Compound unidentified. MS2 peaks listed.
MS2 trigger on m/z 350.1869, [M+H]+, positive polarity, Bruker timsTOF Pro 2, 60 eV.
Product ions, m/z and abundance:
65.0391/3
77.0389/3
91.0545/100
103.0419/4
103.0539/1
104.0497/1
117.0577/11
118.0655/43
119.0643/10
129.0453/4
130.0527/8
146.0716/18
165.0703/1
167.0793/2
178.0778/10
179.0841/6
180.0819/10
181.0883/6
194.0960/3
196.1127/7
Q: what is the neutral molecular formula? C21H23N3O2
Annotated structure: c1ccc(Cc2ccccc2NCc2noc(C3CCOCC3)n2)cc1
Which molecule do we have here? 2-benzyl-N-{[5-(oxan-4-yl)-1,2,4-oxadiazol-3-yl]methyl}aniline
